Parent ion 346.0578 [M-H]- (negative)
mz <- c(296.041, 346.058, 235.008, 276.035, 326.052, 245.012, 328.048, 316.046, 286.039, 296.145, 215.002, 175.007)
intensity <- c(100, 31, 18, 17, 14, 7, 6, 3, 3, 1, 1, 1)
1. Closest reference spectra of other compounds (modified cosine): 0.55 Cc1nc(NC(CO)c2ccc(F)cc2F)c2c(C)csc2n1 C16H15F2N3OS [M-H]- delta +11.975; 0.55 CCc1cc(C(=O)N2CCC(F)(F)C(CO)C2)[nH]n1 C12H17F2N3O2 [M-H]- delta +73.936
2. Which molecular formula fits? C14H13ClF3N3O2
3. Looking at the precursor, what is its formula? C14H12ClF3N3O2-
4. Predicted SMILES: Cc1nn(-c2ccc(Cl)cc2)cc1C(=O)NC(CO)C(F)(F)F
5. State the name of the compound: 1-(4-chlorophenyl)-3-methyl-N-[(2R)-1,1,1-trifluoro-3-hydroxypropan-2-yl]-1H-pyrazole-4-carboxamide
6. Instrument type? Bruker timsTOF Pro 2
7. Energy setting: 20 eV
8. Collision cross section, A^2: 177.0
